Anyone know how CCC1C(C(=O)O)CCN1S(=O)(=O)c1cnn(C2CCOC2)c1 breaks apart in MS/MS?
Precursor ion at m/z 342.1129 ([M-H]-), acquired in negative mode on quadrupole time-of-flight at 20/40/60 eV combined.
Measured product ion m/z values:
- 137.0719|100
- 162.0607|14
- 216.0456|10
- 216.0502|11
- 217.0507|10
- 295.1259|2
- 298.1223|81
- 342.1154|57
CCS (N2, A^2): 182.5
